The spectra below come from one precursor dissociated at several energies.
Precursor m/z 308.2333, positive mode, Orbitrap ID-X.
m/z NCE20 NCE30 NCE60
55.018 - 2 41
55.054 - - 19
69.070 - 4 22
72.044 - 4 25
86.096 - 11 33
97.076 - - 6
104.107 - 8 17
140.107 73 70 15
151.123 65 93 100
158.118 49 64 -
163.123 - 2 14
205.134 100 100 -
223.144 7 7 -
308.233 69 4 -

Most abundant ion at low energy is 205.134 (C12H17N2O+); at high energy it is 151.123 (C9H15N2+).
Adduct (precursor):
[M+H]+
Formula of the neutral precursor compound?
C17H29N3O2
Top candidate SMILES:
C=C(C)Cc1c(C)nn(CCC(=O)NC(CO)C(C)C)c1C
